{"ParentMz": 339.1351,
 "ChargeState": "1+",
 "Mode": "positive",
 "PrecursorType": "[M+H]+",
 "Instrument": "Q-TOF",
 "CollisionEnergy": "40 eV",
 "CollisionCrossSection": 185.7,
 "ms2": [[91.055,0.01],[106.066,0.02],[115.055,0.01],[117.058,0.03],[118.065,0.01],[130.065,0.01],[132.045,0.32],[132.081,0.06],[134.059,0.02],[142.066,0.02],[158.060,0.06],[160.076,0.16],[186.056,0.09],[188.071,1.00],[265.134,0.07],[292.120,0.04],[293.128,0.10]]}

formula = C19H18N2O4
smiles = C(=O)(O)Cc1cccc(NC(=O)c2ccc3c(c2)CCC(=O)N3C)c1
